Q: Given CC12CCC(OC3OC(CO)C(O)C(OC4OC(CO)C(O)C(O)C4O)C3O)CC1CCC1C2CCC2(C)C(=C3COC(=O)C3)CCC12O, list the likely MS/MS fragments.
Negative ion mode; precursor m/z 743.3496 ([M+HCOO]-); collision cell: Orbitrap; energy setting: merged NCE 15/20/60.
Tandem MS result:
55.019/12% | 59.014/86% | 71.014/100% | 73.029/36% | 83.014/28% | 85.029/67% | 89.024/13% | 95.013/16% | 97.029/12% | 99.008/16% | 101.024/66% | 113.024/34% | 161.045/12% | 311.236/14% | 373.237/24% | 697.343/41%
